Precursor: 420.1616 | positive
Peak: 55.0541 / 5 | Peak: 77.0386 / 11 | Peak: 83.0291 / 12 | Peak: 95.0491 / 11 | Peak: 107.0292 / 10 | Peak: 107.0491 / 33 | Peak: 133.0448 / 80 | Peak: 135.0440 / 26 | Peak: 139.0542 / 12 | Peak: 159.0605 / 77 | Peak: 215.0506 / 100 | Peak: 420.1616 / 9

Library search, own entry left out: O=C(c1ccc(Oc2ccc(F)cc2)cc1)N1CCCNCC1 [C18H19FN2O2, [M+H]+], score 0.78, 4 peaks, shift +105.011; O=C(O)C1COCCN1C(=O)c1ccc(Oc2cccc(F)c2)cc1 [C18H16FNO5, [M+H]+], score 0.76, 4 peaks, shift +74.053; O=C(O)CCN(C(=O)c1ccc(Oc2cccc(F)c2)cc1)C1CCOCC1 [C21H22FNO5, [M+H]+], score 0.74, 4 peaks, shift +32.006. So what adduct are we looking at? [M+H]+. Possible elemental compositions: C22H23F2NO5 (-0.3 ppm), C20H25F4NO2S (+0.3 ppm), C16H25N3O10 (+0.8 ppm), C25H22FNO4 (+2.5 ppm), C23H19F2N5O (-3.4 ppm); 71 CHNOPSFCl formulas within 5 ppm. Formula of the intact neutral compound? C25H22FNO4. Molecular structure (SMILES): O=C(O)c1ccc(CN(CC2CC2)C(=O)c2ccc(Oc3ccccc3F)cc2)cc1. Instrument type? Orbitrap ID-X, MSn scans merged into one pseudo-MS2. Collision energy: NCE 20/30/40/60 merged.
